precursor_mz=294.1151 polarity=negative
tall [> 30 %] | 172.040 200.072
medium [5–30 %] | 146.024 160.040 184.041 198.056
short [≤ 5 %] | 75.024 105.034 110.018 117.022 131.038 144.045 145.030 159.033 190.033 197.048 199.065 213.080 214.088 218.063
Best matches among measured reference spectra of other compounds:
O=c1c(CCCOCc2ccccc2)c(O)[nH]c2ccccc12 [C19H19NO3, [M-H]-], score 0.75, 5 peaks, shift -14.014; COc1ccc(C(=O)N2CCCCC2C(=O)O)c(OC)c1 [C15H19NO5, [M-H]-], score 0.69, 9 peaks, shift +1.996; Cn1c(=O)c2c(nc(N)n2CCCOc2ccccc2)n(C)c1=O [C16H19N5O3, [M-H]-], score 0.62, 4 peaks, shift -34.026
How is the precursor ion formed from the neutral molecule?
[M-H]-
Anyone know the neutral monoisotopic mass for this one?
295.1220
State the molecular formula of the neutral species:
C15H18FNO4
Proposed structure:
O=C(c1ccc(OC)cc1F)N1CCCC(C)C1C(=O)O
Instrument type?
Bruker timsTOF Pro 2
CE:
60 eV
CCS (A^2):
170.2
